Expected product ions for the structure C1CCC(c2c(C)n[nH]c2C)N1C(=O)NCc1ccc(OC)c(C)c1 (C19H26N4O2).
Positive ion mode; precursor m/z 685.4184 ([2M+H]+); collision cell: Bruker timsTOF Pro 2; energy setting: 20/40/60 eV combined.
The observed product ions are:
# S (> 30 %)
70.065 [C4H8N+] 247.145 [C14H19N2O2+] 343.213 [C19H27N4O2+]
# M (5–30 %)
135.081 [C9H11O+]
